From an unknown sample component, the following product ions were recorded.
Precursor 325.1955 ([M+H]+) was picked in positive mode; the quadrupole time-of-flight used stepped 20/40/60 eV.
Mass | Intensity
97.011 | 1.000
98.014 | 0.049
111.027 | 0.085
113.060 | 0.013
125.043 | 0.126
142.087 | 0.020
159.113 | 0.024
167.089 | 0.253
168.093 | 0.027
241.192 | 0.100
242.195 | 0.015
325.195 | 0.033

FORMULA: C17H28N2O2S
SMILES: s1cccc1C(NC(=O)N1CC(C(C)(C)O)C1)C(CC)CC
